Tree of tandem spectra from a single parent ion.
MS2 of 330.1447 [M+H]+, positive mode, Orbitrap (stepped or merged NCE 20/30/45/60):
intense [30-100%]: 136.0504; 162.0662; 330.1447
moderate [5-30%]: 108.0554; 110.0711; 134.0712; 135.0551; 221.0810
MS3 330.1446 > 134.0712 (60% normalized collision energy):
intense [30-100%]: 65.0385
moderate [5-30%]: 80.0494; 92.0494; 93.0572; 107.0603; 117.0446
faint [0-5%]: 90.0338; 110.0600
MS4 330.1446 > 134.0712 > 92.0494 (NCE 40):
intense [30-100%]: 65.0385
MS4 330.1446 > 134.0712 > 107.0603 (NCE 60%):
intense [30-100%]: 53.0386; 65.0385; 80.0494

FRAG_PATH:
C17H20N3O4+ -(C10H12O4)-> C7H8N3+ -(CH2N2)-> C6H6N+
C17H20N3O4+ -(C10H12O4)-> C7H8N3+ -(CHN)-> C6H7N2+
Formula: C17H19N3O4
Smiles: C1(=O)CC(c2cc(OC)c(OC)c(OC)c2)Cc2nc(N)ncc21
Name: 2-amino-7-(3,4,5-trimethoxyphenyl)-7,8-dihydroquinazolin-5(6H)-one
